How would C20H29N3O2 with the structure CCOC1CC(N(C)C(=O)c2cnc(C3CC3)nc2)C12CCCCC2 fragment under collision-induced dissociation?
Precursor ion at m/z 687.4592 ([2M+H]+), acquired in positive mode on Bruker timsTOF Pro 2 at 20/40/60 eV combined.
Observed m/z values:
344.2336 [1.000] C20H30N3O2+
298.1933 [0.040] C18H24N3O+
147.0559 [0.189] C8H7N2O+
121.1016 [0.044] C9H13+
